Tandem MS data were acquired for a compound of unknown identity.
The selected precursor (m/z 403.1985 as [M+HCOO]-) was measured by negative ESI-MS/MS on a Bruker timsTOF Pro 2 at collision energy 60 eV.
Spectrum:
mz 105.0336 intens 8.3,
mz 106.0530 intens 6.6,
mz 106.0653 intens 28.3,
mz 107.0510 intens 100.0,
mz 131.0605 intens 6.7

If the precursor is [M+HCOO]-, then M = 403.1985 - 44.9982 = 358.2003 Da.
46 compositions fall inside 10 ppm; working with C19H26N4O3 (-0.5 ppm; RDBE 9).
Peak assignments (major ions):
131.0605 C8H7N2-, loss of C12H20N2O5
107.0510 C7H7O-, loss of C13H20N4O4
106.0653 C7H8N-, loss of C13H19N3O5
105.0336 C7H5O-, loss of C13H22N4O4
Formula C19H26N4O3 - structure C(Oc1ccc(C)cc1)C(=O)NCC1OCCN(C)C1c1cncn1C.
